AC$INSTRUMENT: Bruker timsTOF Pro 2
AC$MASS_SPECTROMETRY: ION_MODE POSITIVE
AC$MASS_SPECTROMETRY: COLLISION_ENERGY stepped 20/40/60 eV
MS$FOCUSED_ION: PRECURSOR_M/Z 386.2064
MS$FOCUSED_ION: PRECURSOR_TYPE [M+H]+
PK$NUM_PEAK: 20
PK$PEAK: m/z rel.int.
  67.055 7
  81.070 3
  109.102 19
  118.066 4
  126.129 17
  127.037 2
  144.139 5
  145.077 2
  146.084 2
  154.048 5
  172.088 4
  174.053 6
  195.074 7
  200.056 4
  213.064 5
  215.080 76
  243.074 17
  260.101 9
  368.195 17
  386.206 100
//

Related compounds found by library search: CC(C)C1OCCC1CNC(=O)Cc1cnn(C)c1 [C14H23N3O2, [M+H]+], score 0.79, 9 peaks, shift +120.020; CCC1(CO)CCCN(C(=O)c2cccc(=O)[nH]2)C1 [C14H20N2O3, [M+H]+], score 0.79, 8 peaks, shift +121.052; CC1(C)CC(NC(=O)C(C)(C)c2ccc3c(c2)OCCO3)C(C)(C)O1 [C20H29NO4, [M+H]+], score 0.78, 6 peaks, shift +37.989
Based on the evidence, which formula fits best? C19H26F3N3O2
Major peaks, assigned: 368.195 C19H25F3N3O+, 243.074 C11H10F3N2O+, 215.080 C10H10F3N2+, 126.129 C8H16N+, 109.102 C8H13+
Best-matching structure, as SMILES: Cc1nc2c(c(C(F)(F)F)n1)CC(C(=O)NCC1(CO)CCCCC1)CC2
